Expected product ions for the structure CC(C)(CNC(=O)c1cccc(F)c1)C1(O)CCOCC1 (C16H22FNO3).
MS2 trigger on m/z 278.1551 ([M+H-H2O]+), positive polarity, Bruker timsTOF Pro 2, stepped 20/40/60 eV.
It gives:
        mz   Relative
---------------------
    75.023         55
    95.029        481
    95.086        104
   121.102        116
   123.025        999
   152.051        135
   278.156        163
Collision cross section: 161.5
